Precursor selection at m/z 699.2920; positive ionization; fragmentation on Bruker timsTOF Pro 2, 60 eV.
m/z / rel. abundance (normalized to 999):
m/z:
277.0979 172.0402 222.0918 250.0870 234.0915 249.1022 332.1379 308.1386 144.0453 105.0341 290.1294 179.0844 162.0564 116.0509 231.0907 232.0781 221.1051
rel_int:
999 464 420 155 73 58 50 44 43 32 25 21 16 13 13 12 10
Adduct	[2M+H]+
Formula	C20H19N3O3
Smiles	CC(=O)N(C)Cc1cccc(NC(=O)c2ncoc2-c2ccccc2)c1
